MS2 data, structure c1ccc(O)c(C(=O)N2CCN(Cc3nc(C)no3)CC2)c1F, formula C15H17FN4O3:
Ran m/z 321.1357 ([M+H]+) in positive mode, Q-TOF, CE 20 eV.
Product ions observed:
321.1354:3 [C15H18FN4O3+] 237.1038:100 [C12H14FN2O2+] 183.1240:3 [C8H15N4O+] 99.0920:10 [C5H11N2+]
Ion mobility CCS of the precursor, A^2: 177.3
